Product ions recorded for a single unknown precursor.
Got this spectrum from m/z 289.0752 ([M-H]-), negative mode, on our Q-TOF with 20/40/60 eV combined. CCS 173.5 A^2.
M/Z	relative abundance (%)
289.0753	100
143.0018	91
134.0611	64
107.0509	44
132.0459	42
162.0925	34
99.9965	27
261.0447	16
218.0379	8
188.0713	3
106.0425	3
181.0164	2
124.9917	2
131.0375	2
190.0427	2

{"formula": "C15H15ClN2O2", "smiles": "Cc1cccc2c1OCCC2NC(=O)c1cc(Cl)c[nH]1"}
